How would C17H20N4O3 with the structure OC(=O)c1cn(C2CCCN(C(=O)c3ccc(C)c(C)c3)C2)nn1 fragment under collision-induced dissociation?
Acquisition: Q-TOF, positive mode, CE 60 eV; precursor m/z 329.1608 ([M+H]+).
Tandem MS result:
[
77.039, 31% (C6H5+)
79.054, 35%
103.054, 22% (C8H7+)
105.070, 100% (C8H9+)
133.065, 30% (C9H9O+)
]
Collision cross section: 181.6
